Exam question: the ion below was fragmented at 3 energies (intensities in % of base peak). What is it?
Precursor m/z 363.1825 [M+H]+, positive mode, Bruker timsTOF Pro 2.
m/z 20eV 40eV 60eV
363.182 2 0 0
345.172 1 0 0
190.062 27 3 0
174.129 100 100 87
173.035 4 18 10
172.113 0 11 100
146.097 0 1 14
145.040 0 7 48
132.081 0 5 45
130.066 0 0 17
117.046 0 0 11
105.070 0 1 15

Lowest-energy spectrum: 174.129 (C12H16N+) on top. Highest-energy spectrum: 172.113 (C12H14N+) on top.
{"formula": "C21H22N4O2", "smiles": "c1(C(=O)NC(C)c2cccc(N3CCCC3)c2)n[nH]c2ccccc2c1=O"}
